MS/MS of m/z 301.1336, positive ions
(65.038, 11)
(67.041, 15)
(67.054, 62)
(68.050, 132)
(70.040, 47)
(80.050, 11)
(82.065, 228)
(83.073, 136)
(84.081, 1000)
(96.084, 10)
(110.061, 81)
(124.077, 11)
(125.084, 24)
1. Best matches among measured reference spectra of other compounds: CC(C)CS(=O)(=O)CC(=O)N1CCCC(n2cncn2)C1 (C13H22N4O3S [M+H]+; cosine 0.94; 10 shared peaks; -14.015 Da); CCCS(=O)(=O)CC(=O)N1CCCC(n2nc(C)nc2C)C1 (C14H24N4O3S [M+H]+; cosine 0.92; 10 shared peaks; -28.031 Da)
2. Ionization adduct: [M+H]+
3. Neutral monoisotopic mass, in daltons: 300.1256
4. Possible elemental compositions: C12H20N4O3S (+2.4 ppm), C8H19F2N6O2P (-4.0 ppm), C15H16F4N2 (+4.5 ppm), C9H18F2N4O5 (+6.0 ppm), C11H24O7S (+6.8 ppm); 37 CHNOPSFCl formulas within 10 ppm
5. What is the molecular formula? C12H20N4O3S
6. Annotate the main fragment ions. 110.061 C6H8NO+, 84.081 C5H10N+, 83.073 C5H9N+, 82.065 C5H8N+, 68.050 C4H6N+
7. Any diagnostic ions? 84.081 = tetrahydropyridinium (piperidine type)
8. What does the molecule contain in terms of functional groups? amide, sulfone, piperidine
9. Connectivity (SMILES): CCCS(=O)(=O)CC(=O)N1CCCC(n2cncn2)C1
10. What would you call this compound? 2-(propane-1-sulfonyl)-1-[3-(1H-1,2,4-triazol-1-yl)piperidin-1-yl]ethan-1-one
11. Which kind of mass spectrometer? Bruker timsTOF Pro 2
12. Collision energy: 60 eV
13. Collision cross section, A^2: 162.1
